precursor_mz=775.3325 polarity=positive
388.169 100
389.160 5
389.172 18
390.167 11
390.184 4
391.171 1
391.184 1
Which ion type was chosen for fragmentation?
[2M+H]+
Give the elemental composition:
C20H25N3O3S
Assign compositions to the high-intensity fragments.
388.169 C20H26N3O3S+
Which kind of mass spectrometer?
Bruker timsTOF Pro 2
Collision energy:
20 eV
Collision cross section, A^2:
275.3
